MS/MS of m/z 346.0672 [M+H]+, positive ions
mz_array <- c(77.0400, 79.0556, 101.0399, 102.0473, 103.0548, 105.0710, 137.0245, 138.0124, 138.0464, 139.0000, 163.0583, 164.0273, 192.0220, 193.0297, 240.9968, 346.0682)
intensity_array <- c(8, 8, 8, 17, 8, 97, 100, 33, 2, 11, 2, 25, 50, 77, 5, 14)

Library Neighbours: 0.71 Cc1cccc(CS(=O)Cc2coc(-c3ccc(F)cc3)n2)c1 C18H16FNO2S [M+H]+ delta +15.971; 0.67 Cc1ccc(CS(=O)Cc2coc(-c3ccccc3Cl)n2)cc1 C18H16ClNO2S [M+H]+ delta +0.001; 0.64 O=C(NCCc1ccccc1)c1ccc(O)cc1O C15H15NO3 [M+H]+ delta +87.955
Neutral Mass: 345.0590
Formula: C18H16ClNO2S
Fragments: 192.0220 C10H7ClNO+, 164.0273 C9H7ClN+, 105.0710 C8H9+
Diagnostic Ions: 77.0400 = phenyl
Smiles: Cc1cccc(CS(=O)Cc2coc(-c3ccccc3Cl)n2)c1
Instrument: Bruker timsTOF Pro 2
Collision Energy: stepped 20/40/60 eV
Ccs: 169.2
